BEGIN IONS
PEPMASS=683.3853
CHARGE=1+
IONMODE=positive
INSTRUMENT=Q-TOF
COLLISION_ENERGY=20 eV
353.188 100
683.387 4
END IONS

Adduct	[2M+Na]+
Formula	C16H30N2O3S
Precursor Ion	C32H60N4NaO6S2+
